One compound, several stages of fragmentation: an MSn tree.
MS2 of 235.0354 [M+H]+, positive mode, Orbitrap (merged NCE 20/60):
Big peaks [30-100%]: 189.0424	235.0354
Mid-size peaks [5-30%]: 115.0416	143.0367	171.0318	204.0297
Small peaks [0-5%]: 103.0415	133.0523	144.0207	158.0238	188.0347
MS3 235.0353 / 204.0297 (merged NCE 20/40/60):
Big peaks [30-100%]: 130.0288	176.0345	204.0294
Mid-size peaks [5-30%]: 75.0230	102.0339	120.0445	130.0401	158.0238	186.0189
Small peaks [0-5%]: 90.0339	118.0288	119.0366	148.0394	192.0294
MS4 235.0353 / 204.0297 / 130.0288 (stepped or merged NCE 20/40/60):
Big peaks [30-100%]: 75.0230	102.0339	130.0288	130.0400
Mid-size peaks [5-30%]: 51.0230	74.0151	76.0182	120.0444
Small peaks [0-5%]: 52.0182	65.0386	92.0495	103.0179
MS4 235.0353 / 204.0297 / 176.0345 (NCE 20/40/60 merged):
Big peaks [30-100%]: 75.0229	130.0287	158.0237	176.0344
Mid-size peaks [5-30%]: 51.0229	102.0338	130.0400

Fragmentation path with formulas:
C10H7N2O5+, minus HNO gives C10H6NO4+, minus CO gives C9H6NO3+
FORMULA	C10H6N2O5
SMILES	O=C(O)c1c[nH]c2c([N+](=O)[O-])cccc2c1=O
